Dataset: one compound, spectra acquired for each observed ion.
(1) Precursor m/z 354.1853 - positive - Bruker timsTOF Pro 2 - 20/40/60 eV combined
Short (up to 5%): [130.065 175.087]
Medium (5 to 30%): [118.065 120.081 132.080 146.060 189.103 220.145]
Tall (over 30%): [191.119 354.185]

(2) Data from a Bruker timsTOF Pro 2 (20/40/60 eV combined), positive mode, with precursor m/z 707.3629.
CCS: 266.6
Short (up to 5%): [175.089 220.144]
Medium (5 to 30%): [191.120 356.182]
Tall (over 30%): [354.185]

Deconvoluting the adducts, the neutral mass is 353.1780 from 354.1853 as [M+H]+; 353.1778 from 707.3629 as [2M+H]+.
1. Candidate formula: C17H27N3O3S
2. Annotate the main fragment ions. from the [2M+H]+ precursor, 354.185 C17H28N3O3S+, 191.120 C8H19N2OS+
3. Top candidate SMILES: CCN1C(=O)CC(CNS(=O)(=O)CC(C)(C)C)C1c1cccnc1
